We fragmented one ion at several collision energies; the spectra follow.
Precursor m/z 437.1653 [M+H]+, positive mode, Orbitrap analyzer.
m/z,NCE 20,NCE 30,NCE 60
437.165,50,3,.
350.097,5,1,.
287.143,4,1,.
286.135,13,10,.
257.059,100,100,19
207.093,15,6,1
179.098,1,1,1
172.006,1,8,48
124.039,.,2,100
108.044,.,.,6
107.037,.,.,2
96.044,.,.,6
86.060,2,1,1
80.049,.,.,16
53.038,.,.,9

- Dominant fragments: 286.135 C16H17FN3O+; 257.059 C10H13N2O4S+; 207.093 C11H12FN2O+; 172.006 C6H6NO3S+; 80.049 C5H6N+
- Neutral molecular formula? C20H25FN4O4S
- What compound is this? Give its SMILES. Cn1cc(S(=O)(=O)N2CCOCC2)cc1C(=O)N1CCN(c2ccc(F)cc2)CC1
- What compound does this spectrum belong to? 4-({5-[4-(4-FLUOROPHENYL)PIPERAZINE-1-CARBONYL]-1-METHYL-1H-PYRROL-3-YL}SULFONYL)MORPHOLINE
